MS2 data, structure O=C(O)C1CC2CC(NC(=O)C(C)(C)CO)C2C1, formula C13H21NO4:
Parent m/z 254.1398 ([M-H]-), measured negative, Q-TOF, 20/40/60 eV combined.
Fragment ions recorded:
BEGIN PEAKS
85.0666 10
86.0616 5
112.0770 28
154.0874 3
180.1398 17
206.1197 3
224.1294 90
236.1306 5
254.1402 100
END PEAKS
Ion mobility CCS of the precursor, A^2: 160.6
